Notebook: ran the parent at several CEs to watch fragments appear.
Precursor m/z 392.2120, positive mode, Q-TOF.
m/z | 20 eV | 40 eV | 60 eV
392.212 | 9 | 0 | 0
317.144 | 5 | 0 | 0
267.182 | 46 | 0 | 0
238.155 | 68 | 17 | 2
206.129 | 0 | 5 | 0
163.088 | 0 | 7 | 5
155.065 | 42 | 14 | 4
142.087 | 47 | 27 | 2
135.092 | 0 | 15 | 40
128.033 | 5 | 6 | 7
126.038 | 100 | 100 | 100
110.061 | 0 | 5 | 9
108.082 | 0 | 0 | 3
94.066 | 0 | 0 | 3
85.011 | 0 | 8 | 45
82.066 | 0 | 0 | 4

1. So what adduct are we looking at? [M+H]+
2. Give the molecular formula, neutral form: C19H29N5O2S
3. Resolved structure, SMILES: COCCN1C(=O)CC(CNCc2sc(C)nc2C)C1c1cnn(C)c1C
